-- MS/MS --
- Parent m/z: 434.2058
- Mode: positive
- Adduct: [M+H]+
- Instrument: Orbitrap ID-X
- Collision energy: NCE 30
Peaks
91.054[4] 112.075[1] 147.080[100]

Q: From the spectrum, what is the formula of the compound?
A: C25H27N3O4
Q: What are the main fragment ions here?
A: 147.080 C10H11O+; 91.054 C7H7+
Q: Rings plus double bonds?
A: 14
Q: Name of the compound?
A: 3-[5-(3-METHOXYPHENYL)-1,2,4-OXADIAZOL-3-YL]-1-[1-(4-METHOXYPHENYL)CYCLOPROPANECARBONYL]PIPERIDINE
Q: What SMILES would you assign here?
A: C1CCN(C(=O)C2(c3ccc(OC)cc3)CC2)CC1c1noc(-c2cccc(OC)c2)n1
